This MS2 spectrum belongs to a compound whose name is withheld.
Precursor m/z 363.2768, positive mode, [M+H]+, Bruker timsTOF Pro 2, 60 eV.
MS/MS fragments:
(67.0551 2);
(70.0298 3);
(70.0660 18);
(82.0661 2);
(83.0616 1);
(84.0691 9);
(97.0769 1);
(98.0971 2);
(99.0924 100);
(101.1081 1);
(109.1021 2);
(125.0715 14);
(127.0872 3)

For [M+H]+ the neutral molecule weighs 363.2768 - 1.0073 = 362.2695.
formula_candidates=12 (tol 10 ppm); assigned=C20H34N4O2; error=+3.7 ppm; rdbe=6
Sub-formulas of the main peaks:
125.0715 C6H9N2O+, loss of C14H26N2O
99.0924 C5H11N2+, loss of C15H24N2O2
84.0691 C4H8N2+, loss of C16H27N2O2
70.0660 C4H8N+, loss of C16H27N3O2
70.0298 C3H4NO+, loss of C17H31N3O
Structural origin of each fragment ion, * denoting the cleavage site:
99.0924 *CN1CCN(*)CC1
84.0691 *N1CCN(*)CC1
70.0298 *CCNC(*)=O
The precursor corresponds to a C20H34N4O2 species with structure O=C(CN1CCN(C(=O)NCCC2=CCCCC2)CC1)N1CCCCC1.
